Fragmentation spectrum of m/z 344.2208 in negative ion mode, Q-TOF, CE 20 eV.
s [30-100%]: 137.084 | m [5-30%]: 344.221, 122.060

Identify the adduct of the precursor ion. [M-H]-. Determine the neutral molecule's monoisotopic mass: 345.2277. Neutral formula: C17H27N7O. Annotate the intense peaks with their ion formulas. 137.084 C6H9N4-. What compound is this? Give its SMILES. Cc1nn(C(C)(C)C)cc1C(C)NC(=O)Nc1cnc(N(C)C)nc1.
